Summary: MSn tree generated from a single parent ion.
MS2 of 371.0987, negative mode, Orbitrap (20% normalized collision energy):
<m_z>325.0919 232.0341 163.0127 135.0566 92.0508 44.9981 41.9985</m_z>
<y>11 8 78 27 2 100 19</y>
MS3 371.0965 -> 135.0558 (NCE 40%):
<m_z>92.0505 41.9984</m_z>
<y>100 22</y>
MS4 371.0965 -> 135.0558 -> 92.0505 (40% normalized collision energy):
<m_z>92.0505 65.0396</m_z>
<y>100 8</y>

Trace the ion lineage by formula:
C15H14F3N4O4- -(C8H7F3N2O3)-> C7H7N2O- -(CHNO)-> C6H6N-
Q: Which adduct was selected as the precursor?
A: [M+HCOO]-
Q: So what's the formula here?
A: C14H13F3N4O2
Q: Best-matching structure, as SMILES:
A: C(Cn1nc(C(F)(F)F)ccc1=O)NC(=O)Nc1ccccc1
